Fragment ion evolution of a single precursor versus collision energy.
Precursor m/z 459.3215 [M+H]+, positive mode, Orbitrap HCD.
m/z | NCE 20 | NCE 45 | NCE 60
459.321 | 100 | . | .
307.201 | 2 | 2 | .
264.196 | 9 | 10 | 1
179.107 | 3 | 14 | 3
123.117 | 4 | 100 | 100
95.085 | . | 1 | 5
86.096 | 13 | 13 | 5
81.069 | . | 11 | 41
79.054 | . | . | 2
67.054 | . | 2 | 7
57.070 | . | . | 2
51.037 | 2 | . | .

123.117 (C9H15+) becomes the base peak at high energy, while 459.321 (C27H43N2O4+) holds that role at low energy.
Formula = C27H42N2O4
Smiles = CC1(C)C2(C)CCC1(C(=O)NCCCCCNC(=O)C13CCC(C)(C(=O)C1)C3(C)C)CC2=O
